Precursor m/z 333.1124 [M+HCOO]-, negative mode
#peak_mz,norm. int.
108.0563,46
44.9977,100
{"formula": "C15H17ClN4", "precursor_ion": "C16H18ClN4O2-", "fragments": "108.0563 C5H6N3-", "smiles": "Cc1nccc(NC2CCN(c3ccc(Cl)cc3)C2)n1", "instrument": "Orbitrap ID-X", "collision_energy": "NCE 60"}
